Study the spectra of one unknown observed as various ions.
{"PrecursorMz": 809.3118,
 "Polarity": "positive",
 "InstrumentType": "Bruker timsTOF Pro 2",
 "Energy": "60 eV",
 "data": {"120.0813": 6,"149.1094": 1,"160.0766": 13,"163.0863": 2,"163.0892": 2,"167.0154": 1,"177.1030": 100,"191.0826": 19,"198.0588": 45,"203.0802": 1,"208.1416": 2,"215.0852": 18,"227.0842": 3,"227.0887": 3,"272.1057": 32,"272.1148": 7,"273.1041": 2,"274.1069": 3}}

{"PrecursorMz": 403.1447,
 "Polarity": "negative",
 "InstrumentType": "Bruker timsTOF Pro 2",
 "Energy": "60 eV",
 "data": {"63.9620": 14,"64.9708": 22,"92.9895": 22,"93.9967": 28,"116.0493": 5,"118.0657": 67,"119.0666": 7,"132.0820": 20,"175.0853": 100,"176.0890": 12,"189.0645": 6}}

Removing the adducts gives 404.1523 from 809.3118 as [2M+H]+; 404.1520 from 403.1447 as [M-H]-.
Best-fit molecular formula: C19H24N4O4S. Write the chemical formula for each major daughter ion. from the [2M+H]+ precursor, 272.1057 C11H18N3O3S+, 177.1030 C10H13N2O+, 160.0766 C10H10NO+, 120.0813 C8H10N+. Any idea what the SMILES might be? c1cccc(CNC(=O)NCC(=O)NCc2ccc(CS(=O)(=O)NC)cc2)c1.
